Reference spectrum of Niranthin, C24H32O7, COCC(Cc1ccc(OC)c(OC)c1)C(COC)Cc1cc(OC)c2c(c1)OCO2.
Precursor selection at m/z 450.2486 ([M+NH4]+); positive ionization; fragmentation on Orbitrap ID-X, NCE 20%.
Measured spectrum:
151.076 15 C9H11O2+
163.076 11 C10H11O2+
165.055 11 C9H9O3+
165.091 4 C10H13O2+
175.076 3 C11H11O2+
177.091 16 C11H13O2+
193.086 3 C11H13O3+
339.159 8 C21H23O4+
351.159 4 C22H23O4+
354.147 2
369.170 100 C22H25O5+
